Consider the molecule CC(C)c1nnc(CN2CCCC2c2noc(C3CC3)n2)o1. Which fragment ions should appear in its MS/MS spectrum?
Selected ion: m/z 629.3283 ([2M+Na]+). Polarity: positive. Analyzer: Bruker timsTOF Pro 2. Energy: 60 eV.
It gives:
82.065:71 125.071:3 135.055:7 194.129:100 195.125:3 216.111:3
